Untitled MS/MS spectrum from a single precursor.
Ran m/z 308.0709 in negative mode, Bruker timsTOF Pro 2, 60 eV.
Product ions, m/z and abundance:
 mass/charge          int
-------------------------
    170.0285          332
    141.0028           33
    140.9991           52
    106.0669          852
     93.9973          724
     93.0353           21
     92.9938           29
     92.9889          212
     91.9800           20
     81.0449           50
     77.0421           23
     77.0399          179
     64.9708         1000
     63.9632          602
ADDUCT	[M-H]-
NEUTRAL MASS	309.0783
PRECURSOR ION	C13H14N3O4S-
FRAGMENTS	170.0285 C7H8NO2S-, 93.9973 CH4NO2S-, 92.9889 CH3NO2S-, 64.9708 HO2S-, 63.9632 O2S-
FORMULA	C13H15N3O4S
RDBE	8
GROUPS	carboxylic acid, sulfonamide, benzene ring, pyrazole
SMILES	OC(=O)c1cccc(S(=O)(=O)N(C)Cc2cnn(C)c2)c1
